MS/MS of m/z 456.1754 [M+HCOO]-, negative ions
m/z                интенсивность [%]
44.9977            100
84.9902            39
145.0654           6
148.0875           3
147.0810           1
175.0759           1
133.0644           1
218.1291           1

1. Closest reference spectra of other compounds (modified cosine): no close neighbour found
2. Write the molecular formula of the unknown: C20H24F3N3O3
3. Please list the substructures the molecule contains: amide, benzene ring, pyrazole, trifluoromethyl
4. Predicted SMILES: Cc1c(CCC(=O)NC2(c3cccc(OC(F)(F)F)c3)CCOCC2)cnn1C
5. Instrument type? Orbitrap ID-X
6. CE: NCE 60%
